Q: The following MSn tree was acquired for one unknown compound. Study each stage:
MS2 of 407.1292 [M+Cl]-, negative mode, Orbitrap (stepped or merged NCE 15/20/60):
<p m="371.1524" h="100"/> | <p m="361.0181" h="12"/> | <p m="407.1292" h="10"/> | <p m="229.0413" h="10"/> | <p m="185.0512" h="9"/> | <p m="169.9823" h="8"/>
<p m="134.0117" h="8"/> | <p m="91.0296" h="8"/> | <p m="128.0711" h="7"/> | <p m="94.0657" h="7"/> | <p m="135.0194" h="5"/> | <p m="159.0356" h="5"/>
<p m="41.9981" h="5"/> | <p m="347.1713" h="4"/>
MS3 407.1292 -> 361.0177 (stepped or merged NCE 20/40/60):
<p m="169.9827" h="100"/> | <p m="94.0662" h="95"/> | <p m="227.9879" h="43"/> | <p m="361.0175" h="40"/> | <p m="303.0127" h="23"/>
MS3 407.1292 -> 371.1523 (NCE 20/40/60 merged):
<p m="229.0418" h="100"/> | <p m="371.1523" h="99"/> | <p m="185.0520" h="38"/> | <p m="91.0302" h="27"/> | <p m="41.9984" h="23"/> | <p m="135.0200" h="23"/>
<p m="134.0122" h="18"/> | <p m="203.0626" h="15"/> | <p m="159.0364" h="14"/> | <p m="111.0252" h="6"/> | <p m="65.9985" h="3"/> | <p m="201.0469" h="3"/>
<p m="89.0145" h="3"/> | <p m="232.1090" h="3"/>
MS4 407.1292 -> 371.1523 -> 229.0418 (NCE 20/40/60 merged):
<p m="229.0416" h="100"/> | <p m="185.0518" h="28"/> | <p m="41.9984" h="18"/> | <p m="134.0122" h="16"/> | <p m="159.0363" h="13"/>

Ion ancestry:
C19H21ClFN4O3- -(ClH)-> C19H20FN4O3- -(C7H14N2O)-> C12H6FN2O2-
{"formula": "C19H21FN4O3", "smiles": "C1COCC2CN(C(=O)Nc3ccc(Oc4ccc(F)cc4)nc3)CCN12"}
